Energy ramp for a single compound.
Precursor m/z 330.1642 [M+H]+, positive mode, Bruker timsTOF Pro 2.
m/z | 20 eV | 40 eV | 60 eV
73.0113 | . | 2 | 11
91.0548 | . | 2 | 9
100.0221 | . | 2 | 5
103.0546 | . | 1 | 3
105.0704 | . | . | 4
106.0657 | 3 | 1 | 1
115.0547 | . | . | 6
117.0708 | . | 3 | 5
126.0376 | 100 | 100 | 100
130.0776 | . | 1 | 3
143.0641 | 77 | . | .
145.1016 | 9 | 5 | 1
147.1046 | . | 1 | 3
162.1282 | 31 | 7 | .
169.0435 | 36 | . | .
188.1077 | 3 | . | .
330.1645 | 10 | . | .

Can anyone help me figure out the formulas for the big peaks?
169.0435 C7H9N2OS+; 162.1282 C11H16N+; 143.0641 C6H11N2S+; 126.0376 C6H8NS+
Give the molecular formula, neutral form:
C18H23N3OS
Structure, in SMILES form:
c1cccc(C2(NC(=O)NC(C)c3nc(C)cs3)CC2(C)C)c1
State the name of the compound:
3-(2,2-dimethyl-1-phenylcyclopropyl)-1-[1-(4-methyl-1,3-thiazol-2-yl)ethyl]urea
